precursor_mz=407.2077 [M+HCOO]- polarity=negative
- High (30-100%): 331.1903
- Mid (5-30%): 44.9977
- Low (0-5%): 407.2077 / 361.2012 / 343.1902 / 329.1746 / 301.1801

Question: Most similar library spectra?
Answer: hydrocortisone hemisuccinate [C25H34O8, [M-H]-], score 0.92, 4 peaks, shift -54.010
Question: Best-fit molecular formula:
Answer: C21H30O5
Question: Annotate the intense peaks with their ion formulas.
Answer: 331.1903 C20H27O4-; 329.1746 C20H25O4-
Question: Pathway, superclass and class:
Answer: Terpenoids > Steroids
Question: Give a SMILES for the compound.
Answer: CC12CCC(=O)C=C1CCC1C2C(O)CC2(C)C1CCC2(O)C(=O)CO
Question: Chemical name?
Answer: hydrocortisone
Question: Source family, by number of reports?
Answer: Hominidae
Question: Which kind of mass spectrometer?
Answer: Orbitrap ID-X
Question: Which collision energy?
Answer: NCE 20
